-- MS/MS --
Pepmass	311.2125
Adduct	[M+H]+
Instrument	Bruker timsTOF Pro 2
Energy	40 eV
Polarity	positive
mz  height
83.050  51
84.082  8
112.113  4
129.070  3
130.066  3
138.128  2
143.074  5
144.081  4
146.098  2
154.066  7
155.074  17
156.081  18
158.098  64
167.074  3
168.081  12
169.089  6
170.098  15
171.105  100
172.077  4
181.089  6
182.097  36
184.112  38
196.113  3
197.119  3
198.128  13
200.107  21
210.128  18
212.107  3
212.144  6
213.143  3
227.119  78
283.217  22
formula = C20H26N2O
smiles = CCc1cccc2c(C3CCN(C(=O)C4(C)CC4)CC3)c[nH]c12
